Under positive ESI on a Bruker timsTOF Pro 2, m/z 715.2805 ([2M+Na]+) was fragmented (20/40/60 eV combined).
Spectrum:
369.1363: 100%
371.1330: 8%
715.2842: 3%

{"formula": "C17H22N4O2S"}
